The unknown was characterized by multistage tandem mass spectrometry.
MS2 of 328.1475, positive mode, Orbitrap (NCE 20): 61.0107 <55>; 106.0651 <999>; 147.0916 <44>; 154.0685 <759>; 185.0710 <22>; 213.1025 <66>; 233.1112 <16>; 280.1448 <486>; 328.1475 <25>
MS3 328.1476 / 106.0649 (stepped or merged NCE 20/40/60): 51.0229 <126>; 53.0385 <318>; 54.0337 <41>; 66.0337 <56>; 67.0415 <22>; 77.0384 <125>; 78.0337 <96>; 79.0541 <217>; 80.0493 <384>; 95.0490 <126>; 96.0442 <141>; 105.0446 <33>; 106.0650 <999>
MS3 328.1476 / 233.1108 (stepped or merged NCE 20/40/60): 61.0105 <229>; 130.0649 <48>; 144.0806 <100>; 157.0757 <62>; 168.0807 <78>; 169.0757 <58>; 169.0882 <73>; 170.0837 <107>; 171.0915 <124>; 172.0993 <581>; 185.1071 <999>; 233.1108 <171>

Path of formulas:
C18H22N3OS+, minus C11H14N2OS gives C7H8N+
C18H22N3OS+, minus C5H5NO gives C13H17N2S+
Question: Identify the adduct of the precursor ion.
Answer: [M+H]+
Question: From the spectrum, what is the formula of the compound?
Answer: C18H21N3OS
Question: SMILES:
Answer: CSCCC(C(=O)Nc1ccc2c(ccn2C)c1)n1cccc1
